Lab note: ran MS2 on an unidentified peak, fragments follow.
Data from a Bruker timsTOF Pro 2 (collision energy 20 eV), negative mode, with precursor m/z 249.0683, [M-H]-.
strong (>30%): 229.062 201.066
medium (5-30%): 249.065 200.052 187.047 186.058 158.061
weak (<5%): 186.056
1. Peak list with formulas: 229.062 C12H9N2O3-; 201.066 C11H9N2O2-; 186.056 C11H8NO2-; 158.061 C10H8NO-
2. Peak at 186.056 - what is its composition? C11H8NO2-
3. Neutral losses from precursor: FH (hydrogen fluoride) to 229.062
4. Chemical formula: C12H11FN2O3
5. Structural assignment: O=C1COc2ccc(C(=O)NC3CC3F)cc2N1
6. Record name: N-[(1R,2S)-2-fluorocyclopropyl]-3-oxo-3,4-dihydro-2H-1,4-benzoxazine-6-carboxamide
